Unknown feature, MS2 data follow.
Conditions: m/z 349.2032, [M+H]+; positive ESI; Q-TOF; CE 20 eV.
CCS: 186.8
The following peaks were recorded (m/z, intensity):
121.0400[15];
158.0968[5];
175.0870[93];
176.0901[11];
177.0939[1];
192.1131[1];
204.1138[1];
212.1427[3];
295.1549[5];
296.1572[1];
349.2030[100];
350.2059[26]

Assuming [M+H]+, subtracting the adduct gives 349.2032 - 1.0073 = 348.1959 Da for the neutral.
Only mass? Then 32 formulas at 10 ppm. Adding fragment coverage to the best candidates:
C18H25FN4O2 -0.7 ppm, 71%
C21H24N4O +2.6 ppm, 71%
C18H28N4OS -7.1 ppm, 71%
Candidate C21H24N4O preferred (+2.6 ppm, RDBE 12); candidates such as C18H25FN4O2 achieve the same coverage only with more heteroatom kinds.
Interpretation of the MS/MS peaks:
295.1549 C17H19N4O+, loss of C4H6
175.0870 C10H11N2O+, loss of C11H14N2
158.0968 C11H12N+, loss of C10H13N3O
121.0400 C6H5N2O+, loss of C15H20N2
Give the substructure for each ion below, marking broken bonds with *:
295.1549 *Nc1ccc(C(=O)NCCc2c[nH]c3ccc(C)cc23)cn1
175.0870 *C(=O)c1ccc(NCC2CC2)nc1
158.0968 *CCc1c[nH]c2ccc(C)cc12
Structure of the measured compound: 6-[(cyclopropylmethyl)amino]-N-[2-(5-methyl-1H-indol-3-yl)ethyl]pyridine-3-carboxamide, C21H24N4O, Cc1ccc2[nH]cc(CCNC(=O)c3ccc(NCC4CC4)nc3)c2c1.
